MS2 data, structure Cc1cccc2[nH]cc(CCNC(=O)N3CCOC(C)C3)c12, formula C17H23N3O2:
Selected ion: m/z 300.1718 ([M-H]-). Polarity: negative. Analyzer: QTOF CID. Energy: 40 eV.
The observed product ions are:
++ 5–30 %	300.1729 [C17H22N3O2-] 173.1080 [C11H13N2-] 156.0822 [C11H10N-] 129.0577 [C9H7N-]
+++ > 30 %	199.0876 [C12H11N2O-] 144.0817 [C10H10N-] 142.0653 [C10H8N-] 130.0656 [C9H8N-]
CCS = 169.4
